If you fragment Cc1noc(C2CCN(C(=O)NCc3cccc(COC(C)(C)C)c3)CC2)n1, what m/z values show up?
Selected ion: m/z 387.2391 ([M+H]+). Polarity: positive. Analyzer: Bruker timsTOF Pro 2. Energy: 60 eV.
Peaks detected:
77.039:34 [C6H5+]
84.082:48 [C5H10N+]
91.054:36 [C7H7+]
93.071:100 [C7H9+]
94.066:32 [C6H8N+]
103.055:21 [C8H7+]
121.097:5
123.090:85 [C7H11N2+]
146.060:15 [C9H8NO+]
173.047:51 [C8H5N4O+]
188.071:79 [C11H10NO2+]
Collision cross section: 204.2
